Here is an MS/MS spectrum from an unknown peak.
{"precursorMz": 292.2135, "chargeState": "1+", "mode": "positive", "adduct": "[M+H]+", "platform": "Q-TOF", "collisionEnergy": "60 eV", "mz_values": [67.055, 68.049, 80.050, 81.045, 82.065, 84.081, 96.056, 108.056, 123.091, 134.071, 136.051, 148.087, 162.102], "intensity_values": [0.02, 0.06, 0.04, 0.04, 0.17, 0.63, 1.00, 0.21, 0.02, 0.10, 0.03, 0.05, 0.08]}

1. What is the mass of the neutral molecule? 291.2059
2. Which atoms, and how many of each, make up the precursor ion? C15H26N5O+
3. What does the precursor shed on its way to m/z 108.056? C10H20N2O
4. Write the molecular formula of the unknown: C15H25N5O
5. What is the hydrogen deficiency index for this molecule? 6
6. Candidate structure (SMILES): CC(C)(C)NCC(=O)N1CCC(Nc2cccnn2)CC1
